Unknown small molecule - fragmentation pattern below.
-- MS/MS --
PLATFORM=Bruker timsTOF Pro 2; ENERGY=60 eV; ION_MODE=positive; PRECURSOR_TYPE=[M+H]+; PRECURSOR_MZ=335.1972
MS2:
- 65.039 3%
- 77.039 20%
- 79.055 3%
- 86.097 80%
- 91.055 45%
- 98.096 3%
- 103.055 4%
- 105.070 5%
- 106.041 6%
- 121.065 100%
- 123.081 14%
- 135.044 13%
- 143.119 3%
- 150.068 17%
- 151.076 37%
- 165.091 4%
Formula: C18H26N2O4
Smiles: COc1ccc(OC)c(CCC(=O)NCC(=O)N2CCCCC2)c1
